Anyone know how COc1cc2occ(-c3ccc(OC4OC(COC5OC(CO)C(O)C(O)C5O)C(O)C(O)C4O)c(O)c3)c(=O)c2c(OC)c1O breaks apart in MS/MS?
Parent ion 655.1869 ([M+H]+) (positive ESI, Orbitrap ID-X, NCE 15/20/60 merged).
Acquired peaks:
M/Z | Intensity | Ion
168.0055 | 2 | C7H4O5+
245.0443 | 3 | C13H9O5+
273.0397 | 9 | 
298.0479 | 3 | C16H10O6+
299.0558 | 2 | C16H11O6+
301.0350 | 17 | 
315.0507 | 4 | C16H11O7+
316.0584 | 57 | C16H12O7+
331.0813 | 100 | C17H15O7+
493.1340 | 14 | C23H25O12+
